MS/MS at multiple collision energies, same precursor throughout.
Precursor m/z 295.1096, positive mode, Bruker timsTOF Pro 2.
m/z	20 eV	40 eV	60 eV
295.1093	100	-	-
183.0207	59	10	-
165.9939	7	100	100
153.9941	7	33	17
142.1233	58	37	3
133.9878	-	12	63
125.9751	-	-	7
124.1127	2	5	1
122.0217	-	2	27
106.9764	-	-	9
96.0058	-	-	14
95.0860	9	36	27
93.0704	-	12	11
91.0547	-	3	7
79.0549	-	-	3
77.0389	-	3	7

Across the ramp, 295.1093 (C12H18F3N2OS+) is the base peak at the low end and 165.9939 (C5H3F3NS+) at the high end.
1. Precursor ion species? [M+H]+
2. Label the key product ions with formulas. 183.0207 C5H6F3N2S+, 165.9939 C5H3F3NS+, 153.9941 C4H3F3NS+, 142.1233 C8H16NO+, 95.0860 C7H11+, 93.0704 C7H9+
3. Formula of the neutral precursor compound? C12H17F3N2OS
4. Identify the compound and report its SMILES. OCC1CCCCC1NCc1nc(C(F)(F)F)cs1
